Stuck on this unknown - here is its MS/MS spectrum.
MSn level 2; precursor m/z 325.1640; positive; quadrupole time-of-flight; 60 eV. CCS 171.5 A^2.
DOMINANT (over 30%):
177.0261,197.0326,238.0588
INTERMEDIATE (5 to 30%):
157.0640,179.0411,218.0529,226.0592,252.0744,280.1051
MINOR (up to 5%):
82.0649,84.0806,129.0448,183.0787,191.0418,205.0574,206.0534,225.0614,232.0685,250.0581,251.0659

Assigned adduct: [M+H]+. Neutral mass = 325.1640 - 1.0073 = 324.1567 Da.
Candidates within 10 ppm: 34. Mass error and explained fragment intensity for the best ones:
C11H25FN6S2 +0.3 ppm, 93%
C11H25N4O5P +1.4 ppm, 94%
C16H19F3N4 +1.7 ppm, 96%
C10H21FN6O5 +3.0 ppm, 89%
C13H26ClFN4S +5.1 ppm, 97%
Coverage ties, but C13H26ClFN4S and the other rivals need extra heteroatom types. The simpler C16H19F3N4 is right (+1.7 ppm; RDBE 8).
Reading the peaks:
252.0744 C12H9F3N3+, loss of C4H11N
238.0588 C11H7F3N3+, loss of C5H13N
226.0592 C10H7F3N3+, loss of C6H13N
197.0326 C9H4F3N2+, loss of C7H16N2
177.0261 C9H3F2N2+, loss of C7H17FN2
Observed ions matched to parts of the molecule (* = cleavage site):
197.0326 *c1ncnc2c(C(F)(F)F)cccc12
Pretty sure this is N,N-dimethyl-1-[8-(trifluoromethyl)quinazolin-4-yl]piperidin-3-amine, C16H19F3N4, SMILES N(C)(C)C1CCCN(c2ncnc3c(C(F)(F)F)cccc23)C1.
